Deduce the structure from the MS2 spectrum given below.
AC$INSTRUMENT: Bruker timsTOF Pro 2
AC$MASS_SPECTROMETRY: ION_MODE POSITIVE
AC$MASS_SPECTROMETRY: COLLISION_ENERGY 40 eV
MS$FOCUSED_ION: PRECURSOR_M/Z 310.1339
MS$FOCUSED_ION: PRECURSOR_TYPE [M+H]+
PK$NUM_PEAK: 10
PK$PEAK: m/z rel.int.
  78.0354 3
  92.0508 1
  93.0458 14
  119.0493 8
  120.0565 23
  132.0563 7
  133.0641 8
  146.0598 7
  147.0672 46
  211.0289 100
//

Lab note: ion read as [M+H]+, so M = 310.1339 - 1.0073 = 309.1266 Da.
Within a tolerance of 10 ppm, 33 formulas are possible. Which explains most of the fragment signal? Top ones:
C11H13F2N9 +1.4 ppm, 100%
C13H19N5O2S +2.2 ppm, 100%
C11H24N3O3PS -3.2 ppm, 86%
C12H21ClFN3O3 +3.5 ppm, 89%
C11H21FN3O4P +4.1 ppm, 89%
Candidates C13H19N5O2S and C11H13F2N9 share identical fragment coverage; final call C13H19N5O2S (+2.2 ppm, RDBE 7).
Going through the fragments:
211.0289 C7H7N4O2S+, loss of C6H13N
147.0672 C7H7N4+, loss of C6H13NO2S
132.0563 C7H6N3+, loss of C6H14N2O2S
120.0565 C6H6N3+, loss of C7H14N2O2S
These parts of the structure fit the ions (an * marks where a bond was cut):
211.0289 *S(=O)(=O)NCc1nnc2ccccn12
147.0672 *NCc1nnc2ccccn12
132.0563 *Cc1nnc2ccccn12
120.0565 *c1nnc2ccccn12
Confirmed: c1cccn2c(CNS(=O)(=O)N(C)C(C)C3CC3)nnc12 (C13H19N5O2S).
